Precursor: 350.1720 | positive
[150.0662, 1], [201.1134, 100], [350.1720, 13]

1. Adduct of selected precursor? [M+H]+
2. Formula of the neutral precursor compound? C18H19N7O
3. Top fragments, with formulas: 201.1134 C11H13N4+
4. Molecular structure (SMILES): Cc1cn2nc(OCC3CCN(c4nccc(C#N)n4)CC3)ccc2n1
5. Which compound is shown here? 2-{4-[({2-methylimidazo[1,2-b]pyridazin-6-yl}oxy)methyl]piperidin-1-yl}pyrimidine-4-carbonitrile
6. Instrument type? Orbitrap ID-X
7. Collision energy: NCE 20%
